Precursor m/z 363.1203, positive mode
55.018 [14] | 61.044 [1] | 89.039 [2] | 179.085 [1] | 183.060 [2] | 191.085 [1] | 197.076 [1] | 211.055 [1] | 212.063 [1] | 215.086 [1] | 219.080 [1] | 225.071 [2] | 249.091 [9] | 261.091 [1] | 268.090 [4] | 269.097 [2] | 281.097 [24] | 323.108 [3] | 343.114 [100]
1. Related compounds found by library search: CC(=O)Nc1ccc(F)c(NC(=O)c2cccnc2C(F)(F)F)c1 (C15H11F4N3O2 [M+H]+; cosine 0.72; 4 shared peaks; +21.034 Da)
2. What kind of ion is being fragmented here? [M+H]+
3. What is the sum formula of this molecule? C20H17F3O3
4. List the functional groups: ketone; benzene ring; trifluoromethyl
5. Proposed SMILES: O=C1CCCC2=C1C(c1ccccc1C(F)(F)F)C1=C(CCCC1=O)O2
6. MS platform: Orbitrap ID-X, MSn scans merged into one pseudo-MS2
7. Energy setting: stepped or merged NCE 15/20/40/60
